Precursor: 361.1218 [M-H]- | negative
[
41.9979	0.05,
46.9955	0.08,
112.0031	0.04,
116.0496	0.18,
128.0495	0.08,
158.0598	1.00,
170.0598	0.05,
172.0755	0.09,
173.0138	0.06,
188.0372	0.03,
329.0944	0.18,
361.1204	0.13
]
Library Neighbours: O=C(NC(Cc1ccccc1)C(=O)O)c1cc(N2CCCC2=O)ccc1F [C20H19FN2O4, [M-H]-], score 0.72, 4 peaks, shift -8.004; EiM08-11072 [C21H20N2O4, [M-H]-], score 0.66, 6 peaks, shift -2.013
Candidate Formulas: C24H17F3 (+2.3 ppm), C18H22N2O4S (-2.6 ppm), C11H22N8O2S2 (-4.5 ppm), C14H25ClF2O6 (-4.7 ppm); 53 CHNOPSFCl formulas within 5 ppm
Formula: C18H22N2O4S
Fragments: 329.0944 C17H17N2O3S-, 158.0598 C10H8NO-, 116.0496 C8H6N-
Smiles: COC(=O)C(CCSC)NC(=O)Cn1cc(C(C)=O)c2ccccc21
Instrument: Orbitrap ID-X
Collision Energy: NCE 20/30/60 merged
